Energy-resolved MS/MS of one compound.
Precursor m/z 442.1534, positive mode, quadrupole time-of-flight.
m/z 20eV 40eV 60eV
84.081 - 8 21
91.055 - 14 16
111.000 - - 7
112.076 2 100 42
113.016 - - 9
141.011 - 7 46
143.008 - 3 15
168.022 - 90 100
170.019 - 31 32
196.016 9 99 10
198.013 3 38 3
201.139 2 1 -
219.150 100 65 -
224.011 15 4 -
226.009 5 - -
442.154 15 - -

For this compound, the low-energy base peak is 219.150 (C13H19N2O+) and the high-energy base peak is 168.022 (C8H7ClNO+).
- Anyone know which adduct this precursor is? [M+H]+
- Annotate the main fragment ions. 224.011 C10H7ClNO3+, 219.150 C13H19N2O+, 196.016 C9H7ClNO2+, 168.022 C8H7ClNO+, 141.011 C7H6ClO+, 112.076 C6H10NO+, 91.055 C7H7+, 84.081 C5H10N+
- Elemental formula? C23H24ClN3O4
- Structure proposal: O=C(NCc1ccccc1)C1CCN(C(=O)CN2C(=O)COc3ccc(Cl)cc32)CC1
